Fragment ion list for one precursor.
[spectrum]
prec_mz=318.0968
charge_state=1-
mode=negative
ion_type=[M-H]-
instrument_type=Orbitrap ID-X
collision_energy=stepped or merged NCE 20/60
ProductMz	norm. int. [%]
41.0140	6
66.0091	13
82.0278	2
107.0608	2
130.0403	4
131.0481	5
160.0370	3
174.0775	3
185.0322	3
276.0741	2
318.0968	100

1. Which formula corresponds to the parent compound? C15H12F3N5
2. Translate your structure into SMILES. FC(F)(F)c1cccc(Nc2c3c(nc4ncnn24)CCC3)c1
3. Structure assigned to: N-(3-(trifluoromethyl)phenyl)-6,7-dihydro-5H-cyclopenta(d)(1,2,4)triazolo(1,5-a)pyrimidin-8-amine
